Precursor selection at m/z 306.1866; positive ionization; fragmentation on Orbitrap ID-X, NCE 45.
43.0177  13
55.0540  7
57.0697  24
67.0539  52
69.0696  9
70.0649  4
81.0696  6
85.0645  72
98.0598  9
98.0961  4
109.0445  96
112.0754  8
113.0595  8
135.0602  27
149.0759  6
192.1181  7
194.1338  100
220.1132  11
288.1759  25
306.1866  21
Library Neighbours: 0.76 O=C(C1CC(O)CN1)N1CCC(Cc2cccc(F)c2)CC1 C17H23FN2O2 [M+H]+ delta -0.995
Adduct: [M+H]+
Formula: C18H24FNO2
Fragments: 194.1338 C12H17FN+, 109.0445 C7H6F+, 85.0645 C5H9O+
Rdbe: 7
Smiles: O=C(C1CCOCC1)N1CCCCC(c2ccc(F)cc2)C1
